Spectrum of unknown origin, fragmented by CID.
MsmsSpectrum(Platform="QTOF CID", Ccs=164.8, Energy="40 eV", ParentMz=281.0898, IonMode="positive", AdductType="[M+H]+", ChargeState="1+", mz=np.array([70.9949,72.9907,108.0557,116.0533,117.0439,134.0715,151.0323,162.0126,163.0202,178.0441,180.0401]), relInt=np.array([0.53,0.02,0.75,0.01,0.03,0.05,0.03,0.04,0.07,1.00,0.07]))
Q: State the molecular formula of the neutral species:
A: C12H16N4S2
Q: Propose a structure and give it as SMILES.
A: Cn1cc(-c2nc(CN3CCSCC3)cs2)cn1
Q: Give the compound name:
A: 4-{[2-(1-methyl-1H-pyrazol-4-yl)-1,3-thiazol-4-yl]methyl}thiomorpholine
